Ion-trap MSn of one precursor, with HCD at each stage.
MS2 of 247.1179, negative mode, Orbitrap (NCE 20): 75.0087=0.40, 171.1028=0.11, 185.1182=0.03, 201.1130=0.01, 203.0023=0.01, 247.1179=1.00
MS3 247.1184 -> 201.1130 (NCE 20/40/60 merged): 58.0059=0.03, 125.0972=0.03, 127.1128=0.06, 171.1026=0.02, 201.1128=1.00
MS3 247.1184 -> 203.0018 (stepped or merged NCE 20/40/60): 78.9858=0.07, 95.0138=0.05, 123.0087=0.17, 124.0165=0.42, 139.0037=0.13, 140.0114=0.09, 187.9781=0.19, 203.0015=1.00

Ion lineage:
C11H19O6- -(CH2O2)-> C10H17O4-
ADDUCT: [M-H]-
FORMULA: C11H20O6
CLASS: Organic acids and derivatives / Hydroxy acids and derivatives
SMILES: O=C(O)CCCCCCCC(O)C(O)C(=O)O
